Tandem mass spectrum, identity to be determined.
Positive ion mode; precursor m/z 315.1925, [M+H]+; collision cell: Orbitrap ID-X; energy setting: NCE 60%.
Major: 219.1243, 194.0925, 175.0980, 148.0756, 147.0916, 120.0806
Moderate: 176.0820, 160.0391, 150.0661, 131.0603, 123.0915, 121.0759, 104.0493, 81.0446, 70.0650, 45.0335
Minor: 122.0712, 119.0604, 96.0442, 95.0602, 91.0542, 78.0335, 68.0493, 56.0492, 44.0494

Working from [M+H]+: M = 315.1925 - 1.0073 = 314.1852 Da.
10 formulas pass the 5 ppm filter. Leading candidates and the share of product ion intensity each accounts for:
C16H22N6O -0.9 ppm, 81%
C8H24ClFN10 -1.8 ppm, 46%
C13H23FN6O2 -4.5 ppm, 59%
Best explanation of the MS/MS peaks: C16H22N6O (-0.9 ppm, RDBE 9).
So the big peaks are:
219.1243 C11H15N4O+, loss of C5H8N2
176.0820 C9H10N3O+, loss of C7H13N3
175.0980 C9H11N4+, loss of C7H12N2O
131.0603 C8H7N2+, loss of C8H16N4O
70.0650 C4H8N+, loss of C12H15N5O; pyrrolinium (proline/pyrrolidine immonium)
Assigned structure Cc1cc(C)n(CCNC(=O)c2ccc(N3CCCC3)nn2)n1; molecular formula C16H22N6O.
